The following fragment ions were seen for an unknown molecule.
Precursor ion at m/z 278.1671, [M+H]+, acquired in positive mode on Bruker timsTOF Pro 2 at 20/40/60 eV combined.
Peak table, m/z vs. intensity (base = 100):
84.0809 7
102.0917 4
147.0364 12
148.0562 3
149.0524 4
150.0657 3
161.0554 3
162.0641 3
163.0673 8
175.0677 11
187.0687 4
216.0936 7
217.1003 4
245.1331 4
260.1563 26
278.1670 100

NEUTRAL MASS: 277.1590
PRECURSOR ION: C15H21FN3O+
FRAGMENTS: 260.1563 C15H19FN3+; 175.0677 C10H8FN2+; 147.0364 C8H4FN2+
NEUTRAL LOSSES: H2O (water) to 260.1563
FORMULA: C15H20FN3O
RDBE: 7
GROUPS: alcohol, tertiary amine, aniline nitrogen, nitrile, benzene ring, piperazine, aryl fluoride
SMILES: CC(O)CN1CCN(c2cccc(F)c2C#N)CC1C
